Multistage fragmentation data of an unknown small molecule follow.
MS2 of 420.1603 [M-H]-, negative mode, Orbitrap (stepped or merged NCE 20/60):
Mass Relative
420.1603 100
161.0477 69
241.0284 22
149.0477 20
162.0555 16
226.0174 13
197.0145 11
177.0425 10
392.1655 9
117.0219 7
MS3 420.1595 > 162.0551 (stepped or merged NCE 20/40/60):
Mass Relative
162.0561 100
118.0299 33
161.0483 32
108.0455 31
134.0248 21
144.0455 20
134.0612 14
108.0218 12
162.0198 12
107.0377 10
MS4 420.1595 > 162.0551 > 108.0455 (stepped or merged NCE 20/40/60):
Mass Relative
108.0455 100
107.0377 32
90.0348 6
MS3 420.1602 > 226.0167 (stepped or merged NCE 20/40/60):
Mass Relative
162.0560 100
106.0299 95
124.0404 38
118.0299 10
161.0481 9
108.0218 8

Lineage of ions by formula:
C20H26N3O5S- -(C11H18N2O3S)-> C9H8NO2- -(C3H2O)-> C6H6NO-
C20H26N3O5S- -(C11H18N2O)-> C9H8NO4S-
1. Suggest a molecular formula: C20H27N3O5S
2. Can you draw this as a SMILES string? CC1Oc2ccc(S(=O)(=O)N3CCC(C(=O)NC4CCCC4)CC3)cc2NC1=O
